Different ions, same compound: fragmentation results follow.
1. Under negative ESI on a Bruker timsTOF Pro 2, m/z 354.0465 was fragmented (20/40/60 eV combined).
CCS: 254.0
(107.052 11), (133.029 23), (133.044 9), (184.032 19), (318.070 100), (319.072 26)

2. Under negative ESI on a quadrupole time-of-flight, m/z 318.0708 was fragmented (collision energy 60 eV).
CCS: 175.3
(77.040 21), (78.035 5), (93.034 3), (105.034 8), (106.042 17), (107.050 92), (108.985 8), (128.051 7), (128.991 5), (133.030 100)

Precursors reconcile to 319.0771 from 354.0465 as [M+Cl]-, 319.0781 from 318.0708 as [M-H]-.
Q: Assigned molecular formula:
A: C17H15ClFNO2
Q: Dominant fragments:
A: from the [M+Cl]- precursor, 318.070 C17H14ClFNO2-; 133.044 C9H6F-; 133.029 C8H5O2-
Q: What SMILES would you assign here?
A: O=C(Cc1ccccc1O)NC1CC1c1ccc(Cl)c(F)c1
Q: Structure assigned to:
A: N-[(1R,2S)-2-(4-chloro-3-fluorophenyl)cyclopropyl]-2-(2-hydroxyphenyl)acetamide
